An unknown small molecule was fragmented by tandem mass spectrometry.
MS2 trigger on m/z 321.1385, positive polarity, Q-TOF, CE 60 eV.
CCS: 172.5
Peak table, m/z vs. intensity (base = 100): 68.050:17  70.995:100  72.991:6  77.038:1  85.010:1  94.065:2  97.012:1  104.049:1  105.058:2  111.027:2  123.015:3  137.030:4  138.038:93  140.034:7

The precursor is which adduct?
[M+H]+
Based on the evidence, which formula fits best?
C15H20N4O2S
Structure, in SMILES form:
COC1CC(c2nc(C)no2)N(Cc2csc(C3CC3)n2)C1
